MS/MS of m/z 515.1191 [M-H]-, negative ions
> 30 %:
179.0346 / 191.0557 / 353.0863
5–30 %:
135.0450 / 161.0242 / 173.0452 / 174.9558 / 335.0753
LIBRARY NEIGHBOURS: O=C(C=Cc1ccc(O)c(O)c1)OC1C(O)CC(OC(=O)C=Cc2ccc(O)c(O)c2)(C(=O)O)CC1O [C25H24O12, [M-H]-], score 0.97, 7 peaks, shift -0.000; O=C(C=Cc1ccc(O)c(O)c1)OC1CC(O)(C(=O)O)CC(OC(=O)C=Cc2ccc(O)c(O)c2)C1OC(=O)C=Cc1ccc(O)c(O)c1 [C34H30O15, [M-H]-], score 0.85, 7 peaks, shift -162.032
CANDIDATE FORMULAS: C25H24O12 (-0.8 ppm), C16H30Cl2N8O3S2 (+0.9 ppm), C16H32ClF2N2O8PS (-1.9 ppm), C22H30ClN2O6PS (+2.5 ppm), C13H28Cl2F2N8O5S (+3.0 ppm); 286 CHNOPSFCl formulas within 5 ppm
FORMULA: C25H24O12
FRAGMENTS: 353.0863 C16H17O9-, 335.0753 C16H15O8-, 191.0557 C7H11O6-, 179.0346 C9H7O4-, 135.0450 C8H7O2-
NEUTRAL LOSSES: C9H6O3 (a caffeoyl unit) to 353.0863
RDBE: 14
CLASS: Organic oxygen compounds > Organooxygen compounds > Alcohols and polyols
GROUPS: carboxylic acid; ester; phenol; alcohol; benzene ring
SMILES: O=C(C=Cc1ccc(O)c(O)c1)OC1CC(OC(=O)C=Cc2ccc(O)c(O)c2)(C(=O)O)CC(O)C1O
NAME: Cynarin
INSTRUMENT: Orbitrap ID-X
COLLISION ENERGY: NCE 30%
